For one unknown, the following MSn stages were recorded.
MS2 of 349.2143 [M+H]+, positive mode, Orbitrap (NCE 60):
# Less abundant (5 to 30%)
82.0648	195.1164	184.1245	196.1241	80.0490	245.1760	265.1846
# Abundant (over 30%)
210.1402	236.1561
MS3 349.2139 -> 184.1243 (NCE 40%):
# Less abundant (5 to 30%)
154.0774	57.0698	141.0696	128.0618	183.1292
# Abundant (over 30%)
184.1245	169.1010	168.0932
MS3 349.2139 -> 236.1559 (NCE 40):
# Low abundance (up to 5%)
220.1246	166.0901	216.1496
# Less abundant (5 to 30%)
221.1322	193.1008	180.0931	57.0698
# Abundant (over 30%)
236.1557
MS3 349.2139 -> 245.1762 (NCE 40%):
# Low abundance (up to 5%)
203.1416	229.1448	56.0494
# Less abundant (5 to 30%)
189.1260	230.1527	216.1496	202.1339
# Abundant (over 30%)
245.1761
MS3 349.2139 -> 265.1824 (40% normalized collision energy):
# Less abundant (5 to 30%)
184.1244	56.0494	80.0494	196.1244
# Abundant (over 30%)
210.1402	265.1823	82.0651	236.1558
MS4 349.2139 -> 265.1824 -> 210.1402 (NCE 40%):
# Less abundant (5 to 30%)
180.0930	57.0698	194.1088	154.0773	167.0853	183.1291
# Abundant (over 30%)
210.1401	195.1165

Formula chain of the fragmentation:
C17H26FN6O+ -(C8H11N3O)-> C9H15FN3+
C17H26FN6O+ -(C4H7N3O)-> C13H19FN3+
C17H26FN6O+ -(C3H5FN2O)-> C14H21N4+
C17H26FN6O+ -(C3H4N2O)-> C14H22FN4+ -(C3H5N)-> C11H17FN3+
formula	C17H25FN6O
smiles	Cc1nc(CN2CCN(c3nc(C(C)(C)C)nc(C)c3F)CC2)no1
